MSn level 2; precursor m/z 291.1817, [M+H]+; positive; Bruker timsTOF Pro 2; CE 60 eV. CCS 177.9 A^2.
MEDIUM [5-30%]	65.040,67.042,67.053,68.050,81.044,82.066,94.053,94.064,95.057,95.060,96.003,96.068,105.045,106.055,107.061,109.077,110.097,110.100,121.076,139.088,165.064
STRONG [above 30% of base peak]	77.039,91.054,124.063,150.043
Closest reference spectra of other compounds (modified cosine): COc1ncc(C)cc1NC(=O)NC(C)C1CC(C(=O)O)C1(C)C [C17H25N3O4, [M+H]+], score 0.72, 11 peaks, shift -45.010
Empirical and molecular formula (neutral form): C15H22N4O2
2D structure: COc1ncc(C)cc1NC(=O)NC1CC2CCC(C1)N2
Which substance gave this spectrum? 3-{8-azabicyclo[3.2.1]octan-3-yl}-1-(2-methoxy-5-methylpyridin-3-yl)urea
